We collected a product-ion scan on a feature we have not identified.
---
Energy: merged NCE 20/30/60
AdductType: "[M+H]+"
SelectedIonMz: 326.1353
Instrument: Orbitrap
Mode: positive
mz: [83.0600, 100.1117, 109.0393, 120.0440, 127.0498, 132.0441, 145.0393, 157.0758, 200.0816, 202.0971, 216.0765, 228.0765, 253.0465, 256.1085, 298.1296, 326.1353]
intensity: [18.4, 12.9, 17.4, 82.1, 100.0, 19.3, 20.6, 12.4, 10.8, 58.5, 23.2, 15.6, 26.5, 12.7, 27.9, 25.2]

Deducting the [M+H]+ adduct from the precursor gives 326.1353 - 1.0073 = 325.1280 Da.
Searched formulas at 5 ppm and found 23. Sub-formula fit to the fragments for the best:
C12H19ClF3N5 -0.3 ppm, 51%
C15H23N3OS2 -0.7 ppm, 65%
C14H19N3O6 +2.0 ppm, 75%
C15H15N7O2 -2.2 ppm, 100%
C9H20ClN7O4 +4.6 ppm, 49%
Preferred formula C15H15N7O2 -- -2.2 ppm, RDBE 12, strongest fragment support.
Interpreting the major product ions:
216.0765 C11H10N3O2+, loss of C4H6N4
202.0971 C11H12N3O+, loss of C4H4N4O
132.0441 C8H6NO+, loss of C7H10N6O
120.0440 C7H6NO+, loss of C8H10N6O
83.0600 C4H7N2+, loss of C11H9N5O2
Rough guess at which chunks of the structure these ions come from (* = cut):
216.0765 *C(=O)Nc1ccc(C(=O)c2nccn2*)cc1
202.0971 *Nc1ccc(C(=O)c2nccn2C)cc1
132.0441 *CC(=O)Nc1ccc(*)cc1
83.0600 *c1nccn1C
Confirmed: c1(NC(=O)CCn2cnnn2)ccc(C(=O)c2nccn2C)cc1 (C15H15N7O2).
Isomers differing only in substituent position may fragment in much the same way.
